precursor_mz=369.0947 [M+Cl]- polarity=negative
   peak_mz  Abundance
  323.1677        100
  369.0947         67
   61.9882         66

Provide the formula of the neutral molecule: C18H20ClFN2O
MS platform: Orbitrap ID-X
CE: NCE 15%
